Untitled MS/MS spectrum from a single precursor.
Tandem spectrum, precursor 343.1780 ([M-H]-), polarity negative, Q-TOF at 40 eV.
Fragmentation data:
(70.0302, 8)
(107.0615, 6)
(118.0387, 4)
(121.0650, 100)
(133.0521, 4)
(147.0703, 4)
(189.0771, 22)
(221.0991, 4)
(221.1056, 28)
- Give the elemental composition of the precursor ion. C18H23N4O3-
- Top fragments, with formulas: 221.1056 C10H13N4O2-, 189.0771 C9H9N4O-, 133.0521 C6H5N4-, 121.0650 C8H9O-, 107.0615 C6H7N2-, 70.0302 C3H4NO-
- what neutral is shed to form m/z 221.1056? C8H10O
- Which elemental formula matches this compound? C18H24N4O3
- functional_groups: amide, methoxy, benzene ring, pyrrolidine
- Molecular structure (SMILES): COC1CC(c2ncn[nH]2)N(C(=O)CCOc2ccc(C)cc2C)C1
- Name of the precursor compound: 3-(2,4-dimethylphenoxy)-1-[(2S,4R)-4-methoxy-2-(1H-1,2,4-triazol-5-yl)pyrrolidin-1-yl]propan-1-one
